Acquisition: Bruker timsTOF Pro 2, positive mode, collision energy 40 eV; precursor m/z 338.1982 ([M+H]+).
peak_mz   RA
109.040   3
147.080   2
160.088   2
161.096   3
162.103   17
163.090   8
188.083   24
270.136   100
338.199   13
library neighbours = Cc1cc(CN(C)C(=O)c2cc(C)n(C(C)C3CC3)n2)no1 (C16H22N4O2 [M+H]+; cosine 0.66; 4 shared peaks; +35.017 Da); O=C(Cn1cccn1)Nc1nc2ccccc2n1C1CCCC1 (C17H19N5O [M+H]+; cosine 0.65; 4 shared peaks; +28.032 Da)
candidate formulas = C19H23N5O (+2.0 ppm), C11H24F5N5O (+2.4 ppm), C14H23F4N5 (+5.8 ppm), C17H33Cl2NO (-8.9 ppm), C12H28N5O4P (+9.0 ppm); 23 CHNOPSFCl formulas within 10 ppm
formula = C19H23N5O
fragments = 270.136 C14H16N5O+, 188.083 C10H10N3O+, 162.103 C9H12N3+
smiles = Cc1c(C(=O)Nc2ccc3c(c2)nc(C)n3C)cnn1C1CCCC1
